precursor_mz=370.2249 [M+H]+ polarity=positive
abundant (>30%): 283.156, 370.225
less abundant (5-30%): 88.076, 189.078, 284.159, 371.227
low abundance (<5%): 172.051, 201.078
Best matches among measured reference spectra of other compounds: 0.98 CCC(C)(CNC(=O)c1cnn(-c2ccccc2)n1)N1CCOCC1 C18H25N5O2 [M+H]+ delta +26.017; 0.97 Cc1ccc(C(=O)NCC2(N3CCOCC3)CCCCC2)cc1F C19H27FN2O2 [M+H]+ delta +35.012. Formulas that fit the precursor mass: C20H27N5O2 (+3.1 ppm), C14H32ClN5O4 (+9.0 ppm), C13H32N5O5P (+9.5 ppm), C18H26F3N5 (+9.7 ppm); 34 CHNOPSFCl formulas within 10 ppm. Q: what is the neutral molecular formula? C20H27N5O2. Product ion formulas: 283.156 C16H19N4O+, 201.078 C10H9N4O+, 189.078 C9H9N4O+, 172.051 C9H6N3O+, 88.076 C4H10NO+. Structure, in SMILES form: O=C(NCC1(N2CCOCC2)CCCCC1)c1cnn(-c2ccccc2)n1. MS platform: Bruker timsTOF Pro 2. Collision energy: 20 eV. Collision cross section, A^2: 193.6.
